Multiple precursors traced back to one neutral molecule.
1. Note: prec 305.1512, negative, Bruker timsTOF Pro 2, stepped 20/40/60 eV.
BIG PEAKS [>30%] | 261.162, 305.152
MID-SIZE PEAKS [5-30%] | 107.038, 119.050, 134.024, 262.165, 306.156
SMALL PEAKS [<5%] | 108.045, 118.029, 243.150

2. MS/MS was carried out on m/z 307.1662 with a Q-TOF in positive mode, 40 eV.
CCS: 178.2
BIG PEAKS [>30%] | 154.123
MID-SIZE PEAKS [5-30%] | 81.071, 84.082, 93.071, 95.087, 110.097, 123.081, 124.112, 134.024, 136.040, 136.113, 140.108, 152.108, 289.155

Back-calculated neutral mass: 306.1585 from 305.1512 as [M-H]-; 306.1589 from 307.1662 as [M+H]+.
1. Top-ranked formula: C16H22N2O4
2. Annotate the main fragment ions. from the [M-H]- precursor, 261.162 C15H21N2O2-, 134.024 C7H4NO2-, 119.050 C8H7O-, 107.038 C6H5NO-
3. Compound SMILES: CN1CCCCC1CCC(=O)Nc1ccc(O)c(C(=O)O)c1
